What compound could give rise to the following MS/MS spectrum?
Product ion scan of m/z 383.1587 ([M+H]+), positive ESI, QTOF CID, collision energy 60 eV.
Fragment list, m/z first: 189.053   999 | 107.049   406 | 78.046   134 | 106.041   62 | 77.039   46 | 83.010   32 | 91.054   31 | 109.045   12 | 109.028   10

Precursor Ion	C19H22F3N2O3+
Fragments	189.053 C9H8F3O+, 107.049 C7H7O+, 106.041 C7H6O+, 91.054 C7H7+, 83.010 C2H2F3+, 78.046 C6H6+, 77.039 C6H5+
Diagnostic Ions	107.049 = hydroxybenzyl, 91.054 = benzyl/tropylium, 77.039 = phenyl
Formula	C19H21F3N2O3
Smiles	Cc1ccoc1C(=O)N1CCN(Cc2ccc(OCC(F)(F)F)cc2)CC1
